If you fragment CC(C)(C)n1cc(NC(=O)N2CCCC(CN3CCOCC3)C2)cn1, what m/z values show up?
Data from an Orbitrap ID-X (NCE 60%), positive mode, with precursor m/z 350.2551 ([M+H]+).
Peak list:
- up to 5%: 124.0755 [C7H10NO+], 96.0805 [C6H10N+], 69.0695 [C5H9+], 56.0492 [C3H6N+]
- 5 to 30%: 211.1444 [C11H19N2O2+], 110.0346 [C4H4N3O+], 98.0961 [C6H12N+], 70.0648 [C4H8N+], 44.0493 [C2H6N+]
- over 30%: 100.0754 [C5H10NO+]
